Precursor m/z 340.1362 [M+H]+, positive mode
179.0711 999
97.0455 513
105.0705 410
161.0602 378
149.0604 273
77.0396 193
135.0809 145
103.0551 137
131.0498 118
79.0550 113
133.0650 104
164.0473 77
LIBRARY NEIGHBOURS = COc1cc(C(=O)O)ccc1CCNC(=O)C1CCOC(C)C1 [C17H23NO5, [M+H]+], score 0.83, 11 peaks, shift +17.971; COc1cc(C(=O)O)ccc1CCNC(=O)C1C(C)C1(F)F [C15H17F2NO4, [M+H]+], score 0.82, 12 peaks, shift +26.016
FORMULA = C17H19F2NO4
FRAGMENTS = 161.0602 C10H9O2+, 135.0809 C9H11O+, 133.0650 C9H9O+
SMILES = COc1cc(C(=O)O)ccc1CCNC(=O)C1CC2(C1)CC2(F)F
INSTRUMENT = Bruker timsTOF Pro 2
COLLISION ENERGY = 40 eV
CCS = 179.3
